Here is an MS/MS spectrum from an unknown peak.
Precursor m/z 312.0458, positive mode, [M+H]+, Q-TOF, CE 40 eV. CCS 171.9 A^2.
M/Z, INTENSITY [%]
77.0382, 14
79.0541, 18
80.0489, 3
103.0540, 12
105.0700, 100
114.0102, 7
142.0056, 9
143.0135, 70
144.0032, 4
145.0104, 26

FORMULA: C14H14ClNO3S
SMILES: Cc1ccc(S(=O)(=O)Nc2cc(Cl)ccc2O)cc1C
